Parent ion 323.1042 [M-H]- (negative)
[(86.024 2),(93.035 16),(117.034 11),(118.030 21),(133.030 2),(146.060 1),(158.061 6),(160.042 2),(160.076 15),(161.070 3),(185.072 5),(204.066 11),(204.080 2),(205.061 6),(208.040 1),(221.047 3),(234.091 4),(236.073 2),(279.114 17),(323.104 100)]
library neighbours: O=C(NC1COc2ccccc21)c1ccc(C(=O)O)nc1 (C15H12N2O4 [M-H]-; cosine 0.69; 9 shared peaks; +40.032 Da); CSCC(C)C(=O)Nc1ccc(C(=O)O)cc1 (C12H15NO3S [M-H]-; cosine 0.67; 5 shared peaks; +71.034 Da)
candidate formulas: C12H21ClF4O3 (-0.2 ppm), C11H21F4O4P (+0.4 ppm), C13H19F3N2O2S (-1.4 ppm), C18H16N2O4 (+1.4 ppm), C12H22Cl2N4O2 (-1.6 ppm); 61 CHNOPSFCl formulas within 10 ppm
formula: C18H16N2O4
fragments: 279.114 C17H15N2O2-, 160.076 C10H10NO-, 118.030 C7H4NO-, 117.034 C8H5O-, 93.035 C6H5O-
neutral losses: CO2 (carbon dioxide) to 279.114
groups: amide; carbamate; benzene ring
smiles: O=C(NC1COc2ccccc21)c1cccc(N2CCOC2=O)c1
instrument: Bruker timsTOF Pro 2
collision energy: 20/40/60 eV combined
ccs: 186.9
